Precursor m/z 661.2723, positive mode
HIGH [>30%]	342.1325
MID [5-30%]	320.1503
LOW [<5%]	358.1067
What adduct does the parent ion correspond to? [2M+Na]+
Based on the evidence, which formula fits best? C17H21NO5
Instrument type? Bruker timsTOF Pro 2
Which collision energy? stepped 20/40/60 eV
Collision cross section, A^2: 233.2
